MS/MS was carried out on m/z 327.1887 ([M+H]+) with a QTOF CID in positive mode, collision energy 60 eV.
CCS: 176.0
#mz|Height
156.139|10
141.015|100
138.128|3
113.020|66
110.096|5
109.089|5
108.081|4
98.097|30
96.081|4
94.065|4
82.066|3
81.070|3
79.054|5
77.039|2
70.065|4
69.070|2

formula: C17H24F2N2O2
smiles: Fc1cc(F)cc(C(=O)N(C)CC2CCN(CC(C)O)CC2)c1
